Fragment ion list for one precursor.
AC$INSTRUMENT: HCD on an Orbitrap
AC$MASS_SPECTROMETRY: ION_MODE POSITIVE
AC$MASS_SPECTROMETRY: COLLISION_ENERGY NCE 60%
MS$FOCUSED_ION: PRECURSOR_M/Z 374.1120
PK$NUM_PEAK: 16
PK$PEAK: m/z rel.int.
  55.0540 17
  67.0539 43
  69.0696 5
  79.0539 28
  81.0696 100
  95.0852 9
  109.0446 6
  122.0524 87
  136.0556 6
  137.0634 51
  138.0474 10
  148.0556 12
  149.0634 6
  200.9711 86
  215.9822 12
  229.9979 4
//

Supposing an [M+H]+ ion, M works out to 374.1120 - 1.0073 = 373.1047 Da.
The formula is C17H25BrFNO2 (-1.5 ppm, RDBE 5).
Consistent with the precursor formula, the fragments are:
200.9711 C8H7BrF+, loss of C9H19NO2
137.0634 C8H8FN+, loss of C9H18BrO2
122.0524 C8H7F+, loss of C9H19BrNO2
81.0696 C6H9+, loss of C11H17BrFNO2
67.0539 C5H7+, loss of C12H19BrFNO2
Fragmentation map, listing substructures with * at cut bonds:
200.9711 *CC(*)c1ccc(F)c(Br)c1
81.0696 *CC1CCCC1
67.0539 *C1CCCC1
Match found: C17H25BrFNO2 / OCC(CNCC(O)c1ccc(F)c(Br)c1)CC1CCCC1
